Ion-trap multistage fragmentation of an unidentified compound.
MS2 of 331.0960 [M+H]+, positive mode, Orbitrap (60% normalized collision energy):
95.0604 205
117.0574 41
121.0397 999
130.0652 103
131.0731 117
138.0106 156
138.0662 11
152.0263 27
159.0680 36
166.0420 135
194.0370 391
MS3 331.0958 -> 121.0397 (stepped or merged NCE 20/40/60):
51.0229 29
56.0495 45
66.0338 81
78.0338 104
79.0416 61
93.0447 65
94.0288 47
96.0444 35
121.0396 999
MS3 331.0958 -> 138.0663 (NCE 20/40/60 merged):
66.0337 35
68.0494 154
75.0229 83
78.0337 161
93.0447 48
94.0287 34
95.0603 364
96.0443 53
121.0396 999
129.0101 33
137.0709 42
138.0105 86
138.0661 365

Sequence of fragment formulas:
C16H16ClN4O2+ -(C10H11ClN2O)-> C6H5N2O+
C16H16ClN4O2+ -(C10H8ClNO)-> C6H8N3O+
What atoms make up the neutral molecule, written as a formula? C16H15ClN4O2. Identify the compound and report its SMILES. O=C(Nc1cccnc1)NC1CC(=O)N(c2ccc(Cl)cc2)C1.
